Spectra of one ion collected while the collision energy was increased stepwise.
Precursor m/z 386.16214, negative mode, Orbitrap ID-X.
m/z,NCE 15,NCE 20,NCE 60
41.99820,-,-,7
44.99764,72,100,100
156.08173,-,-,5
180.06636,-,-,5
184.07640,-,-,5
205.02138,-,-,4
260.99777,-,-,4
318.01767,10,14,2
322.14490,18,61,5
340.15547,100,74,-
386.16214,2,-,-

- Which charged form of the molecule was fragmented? [M+HCOO]-
- Identify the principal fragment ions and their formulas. 340.15547 C20H22NO4-, 322.14490 C20H20NO3-
- So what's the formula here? C20H23NO4
- Annotated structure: COc1cc(OC)cc(C(=O)NCC2(O)CCc3ccccc3C2)c1
